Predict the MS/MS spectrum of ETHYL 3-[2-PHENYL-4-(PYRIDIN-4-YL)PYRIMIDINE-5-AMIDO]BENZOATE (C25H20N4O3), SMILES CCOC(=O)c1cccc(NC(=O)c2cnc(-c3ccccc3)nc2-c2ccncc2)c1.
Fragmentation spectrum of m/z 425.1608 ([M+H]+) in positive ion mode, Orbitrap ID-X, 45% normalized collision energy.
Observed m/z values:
205.0763(0.061);
247.0864(0.056);
248.0820(0.042);
260.0818(0.780) C16H10N3O+;
276.0771(0.032);
282.1025(0.044);
323.1291(0.054) C21H15N4+;
324.1129(0.198);
351.1236(0.131) C22H15N4O+;
379.1186(0.328) C23H15N4O2+;
397.1291(1.000) C23H17N4O3+;
425.1599(0.053) C25H21N4O3+
